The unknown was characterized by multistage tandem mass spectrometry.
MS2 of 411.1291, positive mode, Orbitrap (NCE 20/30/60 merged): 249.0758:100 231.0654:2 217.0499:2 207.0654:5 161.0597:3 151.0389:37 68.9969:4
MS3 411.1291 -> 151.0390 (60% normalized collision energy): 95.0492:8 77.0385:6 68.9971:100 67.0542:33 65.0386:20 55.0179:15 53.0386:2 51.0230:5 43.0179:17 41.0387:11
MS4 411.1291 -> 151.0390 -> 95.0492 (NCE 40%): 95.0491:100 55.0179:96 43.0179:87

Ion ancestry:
C19H23O10+ -(C11H16O7)-> C8H7O3+ -(C2O2)-> C6H7O+
{"adduct": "[M+H]+", "formula": "C19H22O10", "np_class": "Polyketides; Cyclic polyketides", "smiles": "c1c(OC)cc(-c2c(C)cc(O)cc2OC2OC(CO)C(O)C(O)C2O)oc1=O", "name": "Aloenin"}
